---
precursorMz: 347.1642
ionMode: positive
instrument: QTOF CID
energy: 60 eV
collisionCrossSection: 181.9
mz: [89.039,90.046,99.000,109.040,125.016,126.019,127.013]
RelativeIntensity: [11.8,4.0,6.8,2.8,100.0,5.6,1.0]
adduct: [M+H]+
formula: C18H23ClN4O
smiles: Cn1nccc1C(=O)NCC1CCN(Cc2ccccc2Cl)CC1
